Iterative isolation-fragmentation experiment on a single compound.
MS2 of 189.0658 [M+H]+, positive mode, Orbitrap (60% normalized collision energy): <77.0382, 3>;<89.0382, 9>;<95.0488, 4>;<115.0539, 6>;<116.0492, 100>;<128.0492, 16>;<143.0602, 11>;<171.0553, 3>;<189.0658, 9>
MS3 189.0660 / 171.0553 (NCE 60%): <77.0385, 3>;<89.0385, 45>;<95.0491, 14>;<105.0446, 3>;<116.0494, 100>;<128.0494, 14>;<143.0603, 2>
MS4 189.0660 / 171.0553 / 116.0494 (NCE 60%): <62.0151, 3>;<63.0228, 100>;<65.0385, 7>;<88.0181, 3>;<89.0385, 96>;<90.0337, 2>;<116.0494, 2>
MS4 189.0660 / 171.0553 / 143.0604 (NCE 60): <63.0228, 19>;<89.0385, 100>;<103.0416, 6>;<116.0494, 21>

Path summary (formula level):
C10H9N2O2+, minus H2O gives C10H7N2O+, minus C2HNO gives C8H6N+
C10H9N2O2+, minus H2O gives C10H7N2O+, minus CO gives C9H7N2+
Question: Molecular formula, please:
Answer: C10H8N2O2
Question: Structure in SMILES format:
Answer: O=C(O)c1cnc(-c2ccccc2)[nH]1
